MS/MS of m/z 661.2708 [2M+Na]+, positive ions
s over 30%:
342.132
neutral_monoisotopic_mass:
319.1420
MolecularFormula:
C17H21NO5
Assign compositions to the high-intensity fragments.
342.132 C17H21NNaO5+
MS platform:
Bruker timsTOF Pro 2
Collision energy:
60 eV
Collision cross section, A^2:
235.3
